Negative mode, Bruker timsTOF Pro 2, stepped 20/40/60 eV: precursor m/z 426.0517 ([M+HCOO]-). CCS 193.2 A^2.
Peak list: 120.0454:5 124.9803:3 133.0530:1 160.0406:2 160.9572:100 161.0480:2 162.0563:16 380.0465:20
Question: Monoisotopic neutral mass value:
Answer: 381.0535
Question: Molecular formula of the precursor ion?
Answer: C19H18Cl2NO6-
Question: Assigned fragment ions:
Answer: 380.0465 C18H16Cl2NO4-; 162.0563 C9H8NO2-; 160.9572 C6H3Cl2O-
Question: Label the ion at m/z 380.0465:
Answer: C18H16Cl2NO4-
Question: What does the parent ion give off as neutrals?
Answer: CH2O2 (formic acid from the adduct) to 380.0465
Question: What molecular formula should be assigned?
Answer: C18H17Cl2NO4
Question: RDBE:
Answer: 10
Question: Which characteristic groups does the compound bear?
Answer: lactam, alcohol, benzene ring, aryl chloride
Question: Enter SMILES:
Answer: O=C1CCc2ccc(OCC(O)COc3ccc(Cl)cc3Cl)cc2N1
